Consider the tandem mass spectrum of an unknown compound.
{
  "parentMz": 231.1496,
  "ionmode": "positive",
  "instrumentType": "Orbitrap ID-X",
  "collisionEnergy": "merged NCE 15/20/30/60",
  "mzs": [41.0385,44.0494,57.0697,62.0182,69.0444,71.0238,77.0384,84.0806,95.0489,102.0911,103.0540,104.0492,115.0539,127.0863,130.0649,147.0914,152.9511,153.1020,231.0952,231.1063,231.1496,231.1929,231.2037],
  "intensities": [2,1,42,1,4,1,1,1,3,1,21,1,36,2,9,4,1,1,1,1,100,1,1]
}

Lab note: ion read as [M+H]+, so M = 231.1496 - 1.0073 = 230.1423 Da.
We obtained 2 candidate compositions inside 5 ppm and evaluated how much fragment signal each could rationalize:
C14H18N2O +1.8 ppm, 99%
C11H19FN2O2 -3.2 ppm, 43%
Preferred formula C14H18N2O -- +1.8 ppm, RDBE 7, strongest fragment support.
Proposed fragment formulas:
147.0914 C9H11N2+, loss of C5H8O
130.0649 C9H8N+, loss of C5H11NO
115.0539 C9H7+, loss of C5H12N2O
103.0540 C8H7+, loss of C6H12N2O
69.0444 C3H5N2+, loss of C11H14O
57.0697 C4H9+, loss of C10H10N2O; butyl cation
Record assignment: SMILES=CC(C)(C)C(=O)N1N=CCC1c1ccccc1; formula=C14H18N2O
